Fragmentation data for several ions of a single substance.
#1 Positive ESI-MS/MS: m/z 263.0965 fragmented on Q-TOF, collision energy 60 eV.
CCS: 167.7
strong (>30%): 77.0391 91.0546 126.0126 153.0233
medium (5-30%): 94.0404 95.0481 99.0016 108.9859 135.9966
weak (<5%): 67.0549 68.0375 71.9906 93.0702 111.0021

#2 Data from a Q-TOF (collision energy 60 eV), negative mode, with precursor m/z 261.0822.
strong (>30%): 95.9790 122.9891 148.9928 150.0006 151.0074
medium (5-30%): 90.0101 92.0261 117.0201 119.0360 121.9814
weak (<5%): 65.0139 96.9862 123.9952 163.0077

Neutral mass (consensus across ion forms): 262.0892 from 263.0965 as [M+H]+, 262.0895 from 261.0822 as [M-H]-
Which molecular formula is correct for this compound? C12H14N4OS. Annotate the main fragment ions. from the [M+H]+ precursor, 153.0233 C5H5N4S+, 135.9966 C5H2N3S+, 95.0481 C6H7O+, 91.0546 C7H7+, 77.0391 C6H5+. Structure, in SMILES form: C1C2CCC(O2)C1CSc1nc2ncncc2[nH]1.
